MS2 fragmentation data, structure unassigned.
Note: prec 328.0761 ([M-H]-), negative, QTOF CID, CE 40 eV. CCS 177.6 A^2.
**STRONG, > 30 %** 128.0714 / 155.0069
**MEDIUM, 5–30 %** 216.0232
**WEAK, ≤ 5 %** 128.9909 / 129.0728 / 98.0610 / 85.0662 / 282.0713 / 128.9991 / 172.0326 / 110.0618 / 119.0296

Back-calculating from [M-H]-, 328.0761 + 1.0073 yields a neutral mass of 329.0834 Da.
Formula: C15H17ClFNO4, +1.1 ppm, RDBE 7 (one of 70 candidates at 10 ppm).
How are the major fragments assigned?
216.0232 C9H8ClFNO2-, loss of C6H8O2
155.0069 C8H5ClF-, loss of C7H11NO4
128.9909 C6H3ClF-, loss of C9H13NO4
128.0714 C6H10NO2-, loss of C9H6ClFO2
Substructure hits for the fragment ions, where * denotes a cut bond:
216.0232 *NC(CC(=O)O)c1ccc(Cl)c(F)c1
155.0069 *CC(*)c1ccc(Cl)c(F)c1
128.9909 *c1ccc(Cl)c(F)c1
128.0714 *NC(=O)CC1CCCO1
The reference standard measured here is 3-(4-chloro-3-fluorophenyl)-3-[2-(oxolan-2-yl)acetamido]propanoic acid, C15H17ClFNO4, O=C(O)CC(NC(=O)CC1CCCO1)c1ccc(Cl)c(F)c1.
